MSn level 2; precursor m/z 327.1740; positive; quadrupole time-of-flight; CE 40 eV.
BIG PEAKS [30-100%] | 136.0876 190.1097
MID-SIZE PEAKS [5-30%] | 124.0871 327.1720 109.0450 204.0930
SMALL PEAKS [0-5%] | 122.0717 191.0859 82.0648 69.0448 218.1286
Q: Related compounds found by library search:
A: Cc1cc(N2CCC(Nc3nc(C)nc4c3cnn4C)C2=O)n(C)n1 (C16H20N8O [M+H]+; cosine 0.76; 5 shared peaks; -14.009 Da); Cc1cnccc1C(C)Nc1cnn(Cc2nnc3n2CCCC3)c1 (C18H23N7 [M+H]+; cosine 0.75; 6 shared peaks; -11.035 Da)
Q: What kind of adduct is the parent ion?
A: [M+H]+
Q: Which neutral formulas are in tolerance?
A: C11H21F3N6O2 (-3.3 ppm), C17H19FN6 (+3.7 ppm), C17H27O4P (+6.2 ppm); 37 CHNOPSFCl formulas within 10 ppm
Q: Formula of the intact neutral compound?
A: C17H19FN6
Q: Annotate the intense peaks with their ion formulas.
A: 204.0930 C11H11FN3+; 190.1097 C9H12N5+; 136.0876 C7H10N3+; 124.0871 C6H10N3+; 109.0450 C7H6F+
Q: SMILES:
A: Fc1cccc(CNc2cnn(Cc3nnc4n3CCCC4)c2)c1
